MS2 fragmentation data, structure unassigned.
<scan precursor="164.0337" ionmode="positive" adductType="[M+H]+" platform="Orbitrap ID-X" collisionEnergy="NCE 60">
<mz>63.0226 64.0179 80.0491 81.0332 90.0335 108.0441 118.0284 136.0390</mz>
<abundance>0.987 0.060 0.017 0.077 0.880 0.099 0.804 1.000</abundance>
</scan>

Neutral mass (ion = [M+H]+): 164.0337 - 1.0073 = 163.0264 Da.
Searched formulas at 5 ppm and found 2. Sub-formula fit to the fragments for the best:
C6H7F2NS -1.9 ppm, 27%
C8H5NO3 -3.2 ppm, 100%
The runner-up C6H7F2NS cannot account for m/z 136.0390, which C8H5NO3 explains as C7H6NO2+.
The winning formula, C8H5NO3, shows a -3.2 ppm deviation and RDBE 7.
Explaining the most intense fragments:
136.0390 C7H6NO2+, loss of carbon monoxide (CO)
118.0284 C7H4NO+, loss of formic acid (or H2O + CO) (CH2O2)
90.0335 C6H4N+, loss of C2H2O3
Suggested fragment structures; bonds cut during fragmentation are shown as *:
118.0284 *c1nccc2occc12
Spectrum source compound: O=C(O)c1nccc2occc12, C8H5NO3.
